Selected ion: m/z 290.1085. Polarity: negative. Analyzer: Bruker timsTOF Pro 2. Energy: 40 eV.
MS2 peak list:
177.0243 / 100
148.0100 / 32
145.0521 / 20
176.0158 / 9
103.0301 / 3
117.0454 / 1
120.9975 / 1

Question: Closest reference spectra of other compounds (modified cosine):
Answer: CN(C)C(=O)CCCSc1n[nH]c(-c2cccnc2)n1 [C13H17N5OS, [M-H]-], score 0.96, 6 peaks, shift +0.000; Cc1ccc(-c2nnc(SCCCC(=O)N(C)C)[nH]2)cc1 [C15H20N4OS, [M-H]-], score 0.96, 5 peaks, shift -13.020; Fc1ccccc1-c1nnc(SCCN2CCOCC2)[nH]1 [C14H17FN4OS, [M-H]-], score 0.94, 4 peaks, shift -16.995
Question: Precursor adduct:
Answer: [M-H]-
Question: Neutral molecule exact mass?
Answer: 291.1154
Question: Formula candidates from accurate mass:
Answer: C14H23Cl2NO (+0.4 ppm), C13H17N5OS (+1.4 ppm), C15H18ClN3O (+6.7 ppm), C9H17N5O6 (-7.2 ppm); 26 CHNOPSFCl formulas within 10 ppm
Question: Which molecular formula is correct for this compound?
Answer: C13H17N5OS
Question: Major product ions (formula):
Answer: 177.0243 C7H5N4S-; 145.0521 C7H5N4-
Question: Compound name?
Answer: N,N-dimethyl-4-{[5-(pyridin-2-yl)-1H-1,2,4-triazol-3-yl]sulfanyl}butanamide
Question: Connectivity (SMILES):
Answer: C(CCSc1n[nH]c(-c2ccccn2)n1)C(=O)N(C)C
